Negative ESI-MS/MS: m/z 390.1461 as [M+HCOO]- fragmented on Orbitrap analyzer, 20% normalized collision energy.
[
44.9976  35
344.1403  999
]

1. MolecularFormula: C21H19N3O2
2. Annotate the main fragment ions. 344.1403 C21H18N3O2-
3. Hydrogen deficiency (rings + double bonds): 14
4. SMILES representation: Cn1cc(CCNC(=O)c2cc(=O)[nH]c3ccccc23)c2ccccc21
